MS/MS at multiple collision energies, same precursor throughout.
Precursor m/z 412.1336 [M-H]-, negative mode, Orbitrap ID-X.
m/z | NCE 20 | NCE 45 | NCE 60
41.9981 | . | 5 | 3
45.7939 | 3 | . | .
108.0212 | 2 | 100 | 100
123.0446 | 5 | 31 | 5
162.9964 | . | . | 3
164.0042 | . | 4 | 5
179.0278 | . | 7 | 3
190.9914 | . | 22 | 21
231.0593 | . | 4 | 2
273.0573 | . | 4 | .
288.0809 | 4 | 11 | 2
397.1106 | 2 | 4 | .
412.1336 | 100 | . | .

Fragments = 288.0809 C14H14N3O2S-; 190.9914 C8H3N2O2S-; 123.0446 C7H7O2-
Formula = C21H23N3O4S
Smiles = COc1ccc(OC2CCN(C(=O)Nc3nc4c(OC)cccc4s3)CC2)cc1
